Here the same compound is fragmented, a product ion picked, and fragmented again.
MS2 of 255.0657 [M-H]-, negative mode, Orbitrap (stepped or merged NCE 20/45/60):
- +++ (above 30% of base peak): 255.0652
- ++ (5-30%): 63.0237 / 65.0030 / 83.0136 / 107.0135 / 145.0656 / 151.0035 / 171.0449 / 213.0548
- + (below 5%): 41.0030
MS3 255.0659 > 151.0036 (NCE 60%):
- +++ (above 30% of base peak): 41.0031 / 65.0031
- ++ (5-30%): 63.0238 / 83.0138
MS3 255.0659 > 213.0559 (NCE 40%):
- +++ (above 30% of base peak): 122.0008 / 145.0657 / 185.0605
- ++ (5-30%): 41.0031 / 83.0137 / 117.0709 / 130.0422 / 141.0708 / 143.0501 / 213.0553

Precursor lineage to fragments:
C15H11O4- -(C8H8)-> C7H3O4-
C15H11O4- -(C2H2O)-> C13H9O3-
- Assigned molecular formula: C15H12O4
- Class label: Phenylpropanoids and polyketides > Flavonoids > Flavans
- Biosynthetic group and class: Shikimates and Phenylpropanoids; Flavonoids; Flavanones
- In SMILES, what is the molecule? O=C1CC(c2ccccc2)Oc2cc(O)cc(O)c21
- Organism(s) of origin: Glycyrrhiza glabra, Boesenbergia rotunda, among others
